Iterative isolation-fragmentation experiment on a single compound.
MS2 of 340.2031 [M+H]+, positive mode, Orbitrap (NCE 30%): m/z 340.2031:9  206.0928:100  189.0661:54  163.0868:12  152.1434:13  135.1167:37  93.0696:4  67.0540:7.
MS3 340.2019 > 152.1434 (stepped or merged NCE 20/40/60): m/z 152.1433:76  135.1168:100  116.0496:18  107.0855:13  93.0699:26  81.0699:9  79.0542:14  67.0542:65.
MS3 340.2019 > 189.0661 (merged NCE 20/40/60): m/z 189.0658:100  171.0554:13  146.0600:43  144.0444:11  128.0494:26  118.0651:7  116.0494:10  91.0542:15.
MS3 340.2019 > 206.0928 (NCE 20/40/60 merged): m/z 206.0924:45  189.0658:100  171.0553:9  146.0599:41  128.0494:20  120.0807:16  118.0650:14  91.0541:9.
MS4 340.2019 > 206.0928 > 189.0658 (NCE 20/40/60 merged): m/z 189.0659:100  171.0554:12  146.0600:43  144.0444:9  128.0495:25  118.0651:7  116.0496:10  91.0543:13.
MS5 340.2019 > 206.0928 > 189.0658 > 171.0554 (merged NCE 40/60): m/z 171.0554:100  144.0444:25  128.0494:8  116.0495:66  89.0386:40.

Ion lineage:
C20H26N3O2+ -(C10H8N2O2)-> C10H18N+
C20H26N3O2+ -(C10H17N)-> C10H9N2O2+
C20H26N3O2+ -(C10H14)-> C10H12N3O2+ -(H3N)-> C10H9N2O2+ -(H2O)-> C10H7N2O+
1. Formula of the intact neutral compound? C20H25N3O2
2. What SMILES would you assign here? O=C(Nc1ccc2c(c1)C(=O)NCC2)NC1CC2CC1C1CCCC21
